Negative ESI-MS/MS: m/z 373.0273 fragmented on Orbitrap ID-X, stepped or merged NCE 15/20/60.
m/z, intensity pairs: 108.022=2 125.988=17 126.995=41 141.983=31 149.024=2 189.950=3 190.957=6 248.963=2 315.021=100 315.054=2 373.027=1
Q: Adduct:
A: [M-H]-
Q: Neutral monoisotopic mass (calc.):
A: 374.0339
Q: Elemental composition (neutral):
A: C14H15ClN2O6S
Q: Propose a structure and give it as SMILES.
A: O=S(=O)(Nc1c(C)noc1CC)c1ccc(OCC(=O)O)c(Cl)c1
